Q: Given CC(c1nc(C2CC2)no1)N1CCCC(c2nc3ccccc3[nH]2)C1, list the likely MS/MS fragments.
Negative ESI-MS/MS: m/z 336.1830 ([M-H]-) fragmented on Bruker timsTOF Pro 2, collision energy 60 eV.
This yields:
226.135 (77) = C14H16N3-
171.092 (26) = C11H11N2-
157.076 (10) = C10H9N2-
156.069 (11) = C10H8N2-
143.061 (100) = C9H7N2-
131.061 (17) = C8H7N2-
130.054 (38) = C8H6N2-
117.046 (21) = C7H5N2-
Collision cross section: 192.4
